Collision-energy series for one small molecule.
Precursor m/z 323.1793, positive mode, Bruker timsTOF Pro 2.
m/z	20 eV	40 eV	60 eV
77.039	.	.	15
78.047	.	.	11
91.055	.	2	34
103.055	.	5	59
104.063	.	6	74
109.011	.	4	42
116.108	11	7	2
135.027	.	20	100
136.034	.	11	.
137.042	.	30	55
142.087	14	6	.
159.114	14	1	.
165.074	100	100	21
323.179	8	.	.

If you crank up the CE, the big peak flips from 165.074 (C10H13S+) to 135.027 (C8H7S+).
1. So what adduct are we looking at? [M+H]+
2. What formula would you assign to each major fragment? 165.074 C10H13S+; 159.114 C7H15N2O2+; 142.087 C7H12NO2+; 137.042 C8H9S+; 136.034 C8H8S+; 135.027 C8H7S+; 116.108 C6H14NO+; 109.011 C6H5S+
3. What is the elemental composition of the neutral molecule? C17H26N2O2S
4. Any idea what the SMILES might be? CCSc1ccc(C(C)NC(=O)N2CCCC(CO)C2)cc1
